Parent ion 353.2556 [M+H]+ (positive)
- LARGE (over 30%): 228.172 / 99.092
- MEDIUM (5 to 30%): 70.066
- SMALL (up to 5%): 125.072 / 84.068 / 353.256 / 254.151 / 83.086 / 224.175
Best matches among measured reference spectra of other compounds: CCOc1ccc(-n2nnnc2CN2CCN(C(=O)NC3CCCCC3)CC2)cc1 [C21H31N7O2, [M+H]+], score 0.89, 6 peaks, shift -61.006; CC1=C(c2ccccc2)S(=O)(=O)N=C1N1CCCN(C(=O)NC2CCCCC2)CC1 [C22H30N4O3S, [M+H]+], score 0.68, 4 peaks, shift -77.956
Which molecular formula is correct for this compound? C18H32N4O3
Composition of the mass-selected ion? C18H33N4O3+
Assign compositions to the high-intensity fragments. 228.172 C11H22N3O2+, 125.072 C6H9N2O+, 99.092 C5H11N2+, 70.066 C4H8N+
Lost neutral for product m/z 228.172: C7H11NO
Q: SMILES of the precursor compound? CC1CN(C(=O)CN2CCN(C(=O)NC3CCCCC3)CC2)CCO1
Instrument: Bruker timsTOF Pro 2
Collision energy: 20/40/60 eV combined
Collision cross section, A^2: 199.9
